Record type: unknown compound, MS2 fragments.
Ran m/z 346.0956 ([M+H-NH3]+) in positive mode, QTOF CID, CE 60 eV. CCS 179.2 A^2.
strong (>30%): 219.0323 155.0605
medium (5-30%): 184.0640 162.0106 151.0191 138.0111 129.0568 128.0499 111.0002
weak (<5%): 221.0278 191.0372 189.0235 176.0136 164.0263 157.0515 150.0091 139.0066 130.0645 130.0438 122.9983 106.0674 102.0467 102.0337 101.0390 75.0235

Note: [M+H-NH3]+ assumed; M = 346.0956 + 16.0193 = 362.1149 Da.
115 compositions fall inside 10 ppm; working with C17H19ClN4O3 (+0.8 ppm; RDBE 10).
Interpreting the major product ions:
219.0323 C11H8ClN2O+, loss of C6H9NO2
162.0106 C9H5ClN+, loss of C8H12N2O3
155.0605 C10H7N2+, loss of C7H10ClNO3
111.0002 C6H4Cl+, loss of C11H13N3O3
Candidate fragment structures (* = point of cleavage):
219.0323 *C(=O)c1nn(-c2ccccc2Cl)cc1C
155.0605 *c1ccccc1-n1cc(C)c(*)n1
111.0002 *c1ccccc1Cl
Best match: Cc1cn(-c2ccccc2Cl)nc1C(=O)N1CCOC(C)C1C(N)=O [C17H19ClN4O3]
